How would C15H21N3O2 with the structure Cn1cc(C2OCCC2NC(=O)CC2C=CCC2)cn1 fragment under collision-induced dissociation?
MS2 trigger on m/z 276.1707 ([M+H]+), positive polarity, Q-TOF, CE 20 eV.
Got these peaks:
big peaks (30-100%)	168.1138 [C8H14N3O+]
mid-size peaks (5-30%)	150.1030 [C8H12N3+] 194.1181 [C11H16NO2+] 276.1710 [C15H22N3O2+] 86.0601 [C4H8NO+]
small peaks (0-5%)	151.0874 [C8H11N2O+] 138.1028 [C7H12N3+]
Ion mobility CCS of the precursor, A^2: 171.3
